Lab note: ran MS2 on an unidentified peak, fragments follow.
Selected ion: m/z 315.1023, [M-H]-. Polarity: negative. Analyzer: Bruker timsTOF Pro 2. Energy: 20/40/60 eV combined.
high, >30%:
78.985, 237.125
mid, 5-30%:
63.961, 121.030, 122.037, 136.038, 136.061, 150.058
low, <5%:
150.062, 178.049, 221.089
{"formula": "C13H20N2O5S", "smiles": "C(NC(=O)CN(C)S(C)(=O)=O)c1ccc(OC)c(OC)c1"}
